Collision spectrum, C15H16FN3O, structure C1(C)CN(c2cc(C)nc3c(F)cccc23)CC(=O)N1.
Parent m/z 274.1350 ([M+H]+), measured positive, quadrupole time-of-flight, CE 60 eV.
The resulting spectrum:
peaks <- data.frame(mz_array = c(115.0546, 116.0528, 140.0501, 142.0646, 161.0638, 168.0687, 169.0767, 175.0800, 177.0831, 187.0673, 188.0750, 189.0826),
  intensity_array = c(374, 107, 254, 331, 999, 106, 815, 91, 197, 196, 517, 760))
